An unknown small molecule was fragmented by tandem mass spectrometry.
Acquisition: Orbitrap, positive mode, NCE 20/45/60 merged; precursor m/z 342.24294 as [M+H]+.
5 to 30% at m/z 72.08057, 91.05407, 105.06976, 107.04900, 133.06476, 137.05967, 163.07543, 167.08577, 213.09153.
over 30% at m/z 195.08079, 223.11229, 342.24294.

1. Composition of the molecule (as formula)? C22H31NO2
2. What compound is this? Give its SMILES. CC(C)N(CCC(c1ccccc1)c1cc(CO)ccc1O)C(C)C
3. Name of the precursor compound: Desfesoterodine
